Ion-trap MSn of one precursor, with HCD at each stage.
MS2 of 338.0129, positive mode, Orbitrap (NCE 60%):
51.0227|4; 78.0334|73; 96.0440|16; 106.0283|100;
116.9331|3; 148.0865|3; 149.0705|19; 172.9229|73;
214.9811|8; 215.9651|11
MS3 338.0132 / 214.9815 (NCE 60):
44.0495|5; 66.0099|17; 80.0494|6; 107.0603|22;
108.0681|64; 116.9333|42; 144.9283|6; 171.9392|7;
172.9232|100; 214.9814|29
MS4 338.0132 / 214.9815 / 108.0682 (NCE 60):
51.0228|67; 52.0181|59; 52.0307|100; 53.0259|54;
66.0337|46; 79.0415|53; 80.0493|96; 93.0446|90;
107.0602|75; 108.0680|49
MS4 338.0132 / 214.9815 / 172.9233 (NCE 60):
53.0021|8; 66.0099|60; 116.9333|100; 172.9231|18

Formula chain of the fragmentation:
C13H13BrN3O3+, minus C6H5NO2 gives C7H8BrN2O+, minus CBrO gives C6H8N2+
By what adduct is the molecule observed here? [M+H]+. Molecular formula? C13H12BrN3O3. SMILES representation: O=C(NCCNC(=O)c1ccc(Br)o1)c1cccnc1.
